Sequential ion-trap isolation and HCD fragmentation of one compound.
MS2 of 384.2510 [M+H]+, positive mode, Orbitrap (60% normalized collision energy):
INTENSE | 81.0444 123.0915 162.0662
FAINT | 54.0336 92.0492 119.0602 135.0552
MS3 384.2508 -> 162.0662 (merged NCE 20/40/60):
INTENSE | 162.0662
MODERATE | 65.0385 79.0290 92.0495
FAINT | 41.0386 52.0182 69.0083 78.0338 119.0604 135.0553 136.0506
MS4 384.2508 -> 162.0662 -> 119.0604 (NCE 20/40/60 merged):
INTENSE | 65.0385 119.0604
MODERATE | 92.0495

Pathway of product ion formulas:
C20H30N7O+ -(C12H22N4)-> C8H8N3O+ -(CHNO)-> C7H7N2+
{"formula": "C20H29N7O", "smiles": "C(=O)(Nc1ccc(C2CC2)nn1)N1CCCN(Cc2cnn(CCC)c2)CC1"}
